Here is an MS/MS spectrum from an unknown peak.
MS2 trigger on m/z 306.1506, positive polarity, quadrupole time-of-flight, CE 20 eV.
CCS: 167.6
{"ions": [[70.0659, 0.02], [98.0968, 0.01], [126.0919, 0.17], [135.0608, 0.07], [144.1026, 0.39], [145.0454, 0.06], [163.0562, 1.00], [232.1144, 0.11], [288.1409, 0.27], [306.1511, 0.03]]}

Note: [M+H]+ assumed; M = 306.1506 - 1.0073 = 305.1433 Da.
Within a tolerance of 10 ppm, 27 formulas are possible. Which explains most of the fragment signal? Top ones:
C8H22F2N5O3P +1.6 ppm, 91%
C17H20FNO3 +2.0 ppm, 99%
C7H18F3N7O3 +3.3 ppm, 43%
C10H17F2N7O2 +7.0 ppm, 36%
Top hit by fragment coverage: C17H20FNO3 [+2.0 ppm, RDBE 8]
Proposed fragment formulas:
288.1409 C17H19FNO2+, loss of water (H2O)
232.1144 C14H15FNO+, loss of C3H6O2
163.0562 C10H8FO+, loss of C7H13NO2
145.0454 C10H6F+, loss of C7H15NO3
144.1026 C7H14NO2+, loss of C10H7FO
135.0608 C9H8F+, loss of C8H13NO3
126.0919 C7H12NO+, loss of C10H9FO2
Compound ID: 3-{N-cyclopropyl-1-[2-(2-fluorophenyl)cyclopropyl]formamido}-2-methylpropanoic acid; molecular formula C17H20FNO3; SMILES O=C(C1CC1c1ccccc1F)N(CC(C)C(=O)O)C1CC1
